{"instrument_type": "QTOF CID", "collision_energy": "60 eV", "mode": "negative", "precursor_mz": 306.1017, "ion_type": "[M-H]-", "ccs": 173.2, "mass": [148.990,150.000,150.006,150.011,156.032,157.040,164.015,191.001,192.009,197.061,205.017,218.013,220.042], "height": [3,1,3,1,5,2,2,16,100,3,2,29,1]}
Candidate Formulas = C15H18ClN3O2 (+0.7 ppm), C12H22Cl2F3N (+2.7 ppm), C12H19ClFN3O3 (-3.0 ppm), C8H20F2N3O5P (-6.1 ppm), C11H14ClN9 (+9.5 ppm); 40 CHNOPSFCl formulas within 10 ppm
Formula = C15H18ClN3O2
Fragments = 218.013 C10H5ClN3O-, 191.001 C9H4ClN2O-
Smiles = CC1COCCN(Cc2nc3ccc(Cl)cc3c(=O)[nH]2)C1
